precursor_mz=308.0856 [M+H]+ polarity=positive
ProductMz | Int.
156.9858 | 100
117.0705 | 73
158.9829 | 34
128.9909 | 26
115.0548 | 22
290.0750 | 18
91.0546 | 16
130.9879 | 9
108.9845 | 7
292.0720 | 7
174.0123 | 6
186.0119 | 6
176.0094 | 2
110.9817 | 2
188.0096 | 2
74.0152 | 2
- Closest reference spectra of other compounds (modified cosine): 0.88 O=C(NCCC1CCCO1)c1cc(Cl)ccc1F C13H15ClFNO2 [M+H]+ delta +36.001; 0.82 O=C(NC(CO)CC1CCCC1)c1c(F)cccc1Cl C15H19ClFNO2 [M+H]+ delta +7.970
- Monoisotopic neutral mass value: 307.0775
- What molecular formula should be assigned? C16H15ClFNO2
- Formula, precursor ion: C16H16ClFNO2+
- Mass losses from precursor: H2O (water) to 290.0750
- Substructure-indicative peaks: 91.0546 = benzyl/tropylium
- Predicted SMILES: O=C(NCC(O)Cc1ccccc1)c1c(F)cccc1Cl
- Instrument: Bruker timsTOF Pro 2
- CE: stepped 20/40/60 eV
- Collision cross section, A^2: 166.4
